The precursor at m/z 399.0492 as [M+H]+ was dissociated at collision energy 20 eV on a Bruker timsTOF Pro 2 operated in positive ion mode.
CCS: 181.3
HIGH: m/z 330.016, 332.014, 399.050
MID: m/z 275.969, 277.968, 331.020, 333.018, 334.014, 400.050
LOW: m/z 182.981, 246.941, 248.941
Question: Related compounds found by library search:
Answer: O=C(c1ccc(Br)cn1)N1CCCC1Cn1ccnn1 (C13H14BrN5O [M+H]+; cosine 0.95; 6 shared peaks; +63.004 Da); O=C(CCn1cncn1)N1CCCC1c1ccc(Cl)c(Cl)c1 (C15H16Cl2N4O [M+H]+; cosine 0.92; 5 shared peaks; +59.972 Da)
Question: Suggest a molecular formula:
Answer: C15H19BrN4O2S
Question: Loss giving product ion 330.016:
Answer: C2H3N3
Question: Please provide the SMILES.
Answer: Cc1cc(Br)cc(C)c1S(=O)(=O)N1CCCC(n2cncn2)C1
Question: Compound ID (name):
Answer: 1-(4-bromo-2,6-dimethylbenzenesulfonyl)-3-(1H-1,2,4-triazol-1-yl)piperidine
